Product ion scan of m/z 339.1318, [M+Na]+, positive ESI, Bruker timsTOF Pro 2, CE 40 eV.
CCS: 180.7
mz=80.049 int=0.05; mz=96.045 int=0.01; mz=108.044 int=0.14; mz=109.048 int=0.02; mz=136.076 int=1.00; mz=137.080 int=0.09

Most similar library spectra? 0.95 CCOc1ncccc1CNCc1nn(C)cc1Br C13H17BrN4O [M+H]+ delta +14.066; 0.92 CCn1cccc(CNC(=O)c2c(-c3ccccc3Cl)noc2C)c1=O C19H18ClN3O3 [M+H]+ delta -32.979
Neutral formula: C17H20N2O4
2D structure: O=C(OCCCn1ccccc1=O)c1noc2c1CCCCC2
